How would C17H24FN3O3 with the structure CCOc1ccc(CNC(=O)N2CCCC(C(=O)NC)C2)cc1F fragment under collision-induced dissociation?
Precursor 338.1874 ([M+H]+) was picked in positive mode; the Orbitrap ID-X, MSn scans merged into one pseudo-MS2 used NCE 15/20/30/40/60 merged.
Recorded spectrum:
51.0229|307 [C4H3+];77.0385|175 [C6H5+];84.0805|45 [C5H10N+];95.0491|152 [C6H7O+];105.0334|123 [C7H5O+];125.0396|999 [C7H6FO+];153.0708|490 [C9H10FO+];338.1879|46 [C17H25FN3O3+]
